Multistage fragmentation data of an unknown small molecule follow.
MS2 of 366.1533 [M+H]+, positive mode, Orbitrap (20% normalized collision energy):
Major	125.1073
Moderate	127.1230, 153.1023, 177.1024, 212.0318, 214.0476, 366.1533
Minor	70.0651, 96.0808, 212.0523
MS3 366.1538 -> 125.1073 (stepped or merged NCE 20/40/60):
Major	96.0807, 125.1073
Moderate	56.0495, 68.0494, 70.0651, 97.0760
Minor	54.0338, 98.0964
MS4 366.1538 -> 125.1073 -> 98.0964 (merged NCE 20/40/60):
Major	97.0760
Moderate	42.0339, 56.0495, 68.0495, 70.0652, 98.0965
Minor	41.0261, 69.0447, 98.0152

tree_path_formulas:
C17H19F3N5O+ -(C10H6F3N3O)-> C7H13N2+ -(CHN)-> C6H12N+
FORMULA	C17H18F3N5O
SMILES	O=C(c1cn(-c2ccccc2C(F)(F)F)nn1)N1CCN2CCCC2C1
